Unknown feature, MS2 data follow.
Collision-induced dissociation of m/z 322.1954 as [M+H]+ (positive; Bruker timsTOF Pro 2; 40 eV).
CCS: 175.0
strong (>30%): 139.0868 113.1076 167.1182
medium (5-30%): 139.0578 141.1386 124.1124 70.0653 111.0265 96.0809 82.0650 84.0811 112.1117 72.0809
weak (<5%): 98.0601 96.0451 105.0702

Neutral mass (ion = [M+H]+): 322.1954 - 1.0073 = 321.1881 Da.
Tolerance 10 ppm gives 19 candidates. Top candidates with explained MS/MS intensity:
C14H28FN3O2S -1.6 ppm, 97%
C17H27N3OS +2.0 ppm, 98%
C14H23N7O2 -10.0 ppm, 87%
Taking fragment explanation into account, C17H27N3OS ranks highest (+2.0 ppm; RDBE 6).
Given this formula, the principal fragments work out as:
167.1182 C9H15N2O+, loss of C8H13NS
141.1386 C8H17N2+, loss of C9H11NOS
139.0868 C7H11N2O+, loss of C10H17NS
139.0578 C8H11S+, loss of C9H17N3O
113.1076 C6H13N2+, loss of C11H15NOS
Here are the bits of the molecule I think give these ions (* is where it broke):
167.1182 *C(=O)N1CCC(N2CCCC2)C1
141.1386 *N1CCC(N2CCCC2)C1
139.0868 *C1CCN(C(=O)NC(*)C)C1
139.0578 *C(C)Cc1ccc(C)s1
Assigned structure Cc1ccc(CC(C)NC(=O)N2CCC(N3CCCC3)C2)s1; molecular formula C17H27N3OS.
